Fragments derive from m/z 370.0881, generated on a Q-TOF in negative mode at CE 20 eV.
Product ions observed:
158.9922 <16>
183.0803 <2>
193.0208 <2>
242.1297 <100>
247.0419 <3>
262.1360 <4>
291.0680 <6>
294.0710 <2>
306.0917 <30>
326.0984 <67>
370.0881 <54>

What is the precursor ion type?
[M-H]-
Peak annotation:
326.0984 C14H17FN3O3S-, 306.0917 C14H16N3O3S-, 158.9922 C6H4FO2S-
Neutral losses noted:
CO2 (carbon dioxide) to 326.0984
MolecularFormula:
C15H18FN3O5S
What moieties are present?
carboxylic acid, methoxy, aniline nitrogen, sulfonamide, benzene ring, pyrazole, aryl fluoride
Which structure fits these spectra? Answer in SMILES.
COCCn1nc(C)c(NS(=O)(=O)c2ccc(C(=O)O)cc2F)c1C
